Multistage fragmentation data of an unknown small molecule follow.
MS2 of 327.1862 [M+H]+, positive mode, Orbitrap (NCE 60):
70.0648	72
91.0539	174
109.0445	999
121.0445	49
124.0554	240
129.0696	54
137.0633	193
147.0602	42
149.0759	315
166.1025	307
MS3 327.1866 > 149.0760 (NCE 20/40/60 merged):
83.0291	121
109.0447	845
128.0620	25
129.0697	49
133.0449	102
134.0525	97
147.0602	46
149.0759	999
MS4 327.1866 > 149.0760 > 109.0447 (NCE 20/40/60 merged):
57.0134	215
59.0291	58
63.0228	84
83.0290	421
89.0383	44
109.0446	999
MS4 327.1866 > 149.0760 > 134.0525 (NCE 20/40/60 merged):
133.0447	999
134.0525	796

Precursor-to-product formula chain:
C20H24FN2O+ -(C10H14N2O)-> C10H10F+ -(C3H4)-> C7H6F+
C20H24FN2O+ -(C10H14N2O)-> C10H10F+ -(CH3)-> C9H7F+
- Empirical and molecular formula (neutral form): C20H23FN2O
- SMILES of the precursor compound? C(=O)(NCCCc1ccccc1)NCC1(c2ccc(F)cc2)CC1
